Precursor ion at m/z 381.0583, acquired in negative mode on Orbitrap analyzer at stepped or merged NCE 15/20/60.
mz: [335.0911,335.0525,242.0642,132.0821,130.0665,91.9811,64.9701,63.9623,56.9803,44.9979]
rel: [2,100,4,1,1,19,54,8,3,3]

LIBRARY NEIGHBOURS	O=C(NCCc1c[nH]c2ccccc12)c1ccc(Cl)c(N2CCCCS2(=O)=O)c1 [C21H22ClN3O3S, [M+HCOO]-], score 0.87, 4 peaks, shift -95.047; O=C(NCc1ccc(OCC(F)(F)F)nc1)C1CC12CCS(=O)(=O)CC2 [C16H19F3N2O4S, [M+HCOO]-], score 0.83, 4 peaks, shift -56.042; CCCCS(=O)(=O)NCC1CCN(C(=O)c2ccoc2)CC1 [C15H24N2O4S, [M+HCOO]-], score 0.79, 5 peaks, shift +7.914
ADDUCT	[M+HCOO]-
CANDIDATE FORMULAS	C15H16N2O3S2 (-0.4 ppm), C11H16ClF3O6 (+4.0 ppm), C23H9FO2 (+4.3 ppm); 57 CHNOPSFCl formulas within 5 ppm
FORMULA	C15H16N2O3S2
PRECURSOR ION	C16H17N2O5S2-
NEUTRAL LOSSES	CH2O2 (formic acid from the adduct) to 335.0525
SMILES	CNS(=O)(=O)c1csc(C(=O)N2CCc3cccc(C)c32)c1
